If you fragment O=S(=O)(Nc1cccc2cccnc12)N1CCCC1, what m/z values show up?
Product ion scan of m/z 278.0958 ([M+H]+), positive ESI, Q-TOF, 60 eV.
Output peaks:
72.082 ... 5 <C4H10N+>;
89.040 ... 26;
116.050 ... 100;
142.053 ... 15 <C9H6N2+>;
143.061 ... 28 <C9H7N2+>;
144.069 ... 9 <C9H8N2+>
